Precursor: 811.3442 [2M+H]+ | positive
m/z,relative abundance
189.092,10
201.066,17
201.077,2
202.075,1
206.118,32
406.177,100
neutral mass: 405.1689
formula: C23H23N3O4
fragments: 406.177 C23H24N3O4+; 206.118 C12H16NO2+; 201.066 C11H9N2O2+; 189.092 C12H13O2+
smiles: O=C(CCc1nc2ccccc2c(=O)[nH]1)N1CCCC1c1ccc2c(c1)OCCO2
instrument: Bruker timsTOF Pro 2
collision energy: 20/40/60 eV combined
ccs: 270.1
